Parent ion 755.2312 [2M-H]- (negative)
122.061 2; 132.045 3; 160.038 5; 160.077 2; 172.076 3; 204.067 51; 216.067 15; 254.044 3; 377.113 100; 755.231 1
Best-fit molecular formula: C19H17F3N2O3. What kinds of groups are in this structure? amide; lactam; phenol; benzene ring; trifluoromethyl. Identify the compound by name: N-(2-hydroxy-4-methylphenyl)-5-oxo-1-[3-(trifluoromethyl)phenyl]pyrrolidine-3-carboxamide. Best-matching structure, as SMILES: c1ccc(N2CC(C(=O)Nc3ccc(C)cc3O)CC2=O)cc1C(F)(F)F. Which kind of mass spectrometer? Bruker timsTOF Pro 2. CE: stepped 20/40/60 eV. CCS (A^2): 257.6.
